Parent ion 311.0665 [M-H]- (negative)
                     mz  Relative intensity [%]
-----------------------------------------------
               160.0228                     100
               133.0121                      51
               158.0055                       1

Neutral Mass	312.0733
Candidate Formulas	C17H13FN2OS (+1.6 ppm), C15H18FO2PS (-3.7 ppm), C17H16N2S2 (-5.5 ppm), C12H22ClO3PS (+7.0 ppm); 69 CHNOPSFCl formulas within 10 ppm
Formula	C17H13FN2OS
Fragments	160.0228 C9H6NS-
Groups	amide, benzene ring, thiazole, aryl fluoride
Smiles	O=C(NCc1nc(-c2ccccc2)cs1)c1ccc(F)cc1
Instrument	Bruker timsTOF Pro 2
Collision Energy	40 eV
Ccs	176.6
